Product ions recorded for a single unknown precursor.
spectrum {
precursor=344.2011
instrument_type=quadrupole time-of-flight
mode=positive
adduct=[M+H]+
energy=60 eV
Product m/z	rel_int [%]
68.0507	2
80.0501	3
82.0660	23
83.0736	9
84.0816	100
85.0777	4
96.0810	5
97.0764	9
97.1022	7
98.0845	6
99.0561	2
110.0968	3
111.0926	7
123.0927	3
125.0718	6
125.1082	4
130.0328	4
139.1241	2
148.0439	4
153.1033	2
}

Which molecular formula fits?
C16H29N3O3S
Output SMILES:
O=C1CNCCN1C1CCCN(S(=O)(=O)CC2CCCCC2)C1
Identify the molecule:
1-(1-cyclohexylmethanesulfonylpiperidin-3-yl)piperazin-2-one
